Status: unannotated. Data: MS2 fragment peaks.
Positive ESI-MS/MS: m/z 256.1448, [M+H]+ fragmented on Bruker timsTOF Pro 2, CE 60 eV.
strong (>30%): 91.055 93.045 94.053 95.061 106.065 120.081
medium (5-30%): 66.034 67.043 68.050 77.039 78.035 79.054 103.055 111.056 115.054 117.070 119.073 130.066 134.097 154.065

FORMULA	C15H17N3O
SMILES	CCc1cc(NC(=O)c2ccnnc2C)ccc1C
